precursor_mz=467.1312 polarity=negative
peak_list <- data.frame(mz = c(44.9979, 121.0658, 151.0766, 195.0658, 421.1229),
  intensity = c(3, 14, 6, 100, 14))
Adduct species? [M+HCOO]-
Exact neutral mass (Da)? 422.1325
So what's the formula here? C19H22N2O9
Structural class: Nucleosides, nucleotides, and analogues > Pyrimidine nucleosides
Give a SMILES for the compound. COc1cc(C)c(C(=O)OC2C(O)C(CO)OC2n2ccc(=O)[nH]c2=O)c(OC)c1
Substance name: kipukasin E
From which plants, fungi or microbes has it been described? Aspergillus versicolor
MS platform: Orbitrap ID-X
Which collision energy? NCE 15/20/60 merged
